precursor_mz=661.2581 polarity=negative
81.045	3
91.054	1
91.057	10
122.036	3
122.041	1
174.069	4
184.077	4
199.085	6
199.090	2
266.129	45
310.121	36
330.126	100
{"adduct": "[2M-H]-", "formula": "C17H18FN3O3", "groups": "carboxylic acid; amide; benzene ring; pyrrolidine; pyrazole", "smiles": "Cn1ncc(C(=O)O)c1C(=O)N1CC(F)C(Cc2ccccc2)C1", "name": "rac-5-[(3R,4R)-3-benzyl-4-fluoropyrrolidine-1-carbonyl]-1-methyl-1H-pyrazole-4-carboxylic acid", "instrument": "Bruker timsTOF Pro 2", "collision_energy": "stepped 20/40/60 eV", "ccs": "245.9"}
